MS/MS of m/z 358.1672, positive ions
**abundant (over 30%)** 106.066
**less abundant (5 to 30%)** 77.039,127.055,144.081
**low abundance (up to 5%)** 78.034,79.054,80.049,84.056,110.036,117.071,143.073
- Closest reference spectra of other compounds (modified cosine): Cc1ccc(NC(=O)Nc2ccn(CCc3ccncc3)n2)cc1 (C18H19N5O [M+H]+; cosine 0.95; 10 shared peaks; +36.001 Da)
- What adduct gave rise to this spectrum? [M+H]+
- Monoisotopic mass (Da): 357.1590
- What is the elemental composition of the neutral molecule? C21H19N5O
- Fragment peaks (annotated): 144.081 C10H10N+, 127.055 C10H7+, 110.036 C4H4N3O+, 106.066 C7H8N+, 77.039 C6H5+
- SMILES: O=C(Nc1ccn(CCc2ccncc2)n1)Nc1cccc2ccccc12
- Which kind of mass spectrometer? Bruker timsTOF Pro 2
- CE: 60 eV
- CCS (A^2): 180.2
